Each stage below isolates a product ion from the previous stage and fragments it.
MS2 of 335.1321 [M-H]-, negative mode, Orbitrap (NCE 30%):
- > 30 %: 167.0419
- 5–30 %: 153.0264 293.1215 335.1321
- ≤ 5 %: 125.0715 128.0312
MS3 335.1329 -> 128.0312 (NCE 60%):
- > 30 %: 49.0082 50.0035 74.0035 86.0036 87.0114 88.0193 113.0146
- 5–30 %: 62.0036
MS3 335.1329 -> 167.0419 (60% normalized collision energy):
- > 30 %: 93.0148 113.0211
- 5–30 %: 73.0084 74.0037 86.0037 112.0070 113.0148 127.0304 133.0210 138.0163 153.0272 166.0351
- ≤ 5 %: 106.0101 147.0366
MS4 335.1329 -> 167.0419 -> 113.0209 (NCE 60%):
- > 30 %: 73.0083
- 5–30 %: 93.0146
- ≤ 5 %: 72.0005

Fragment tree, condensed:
C16H17F2N4O2- -(C8H12N2O2)-> C8H5F2N2- -(C2H2N2)-> C6H3F2-
Question: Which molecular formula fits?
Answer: C16H18F2N4O2
Question: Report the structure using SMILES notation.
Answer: CC(=O)N1CCC(NC(=O)Cn2cnc3cc(F)c(F)cc32)CC1
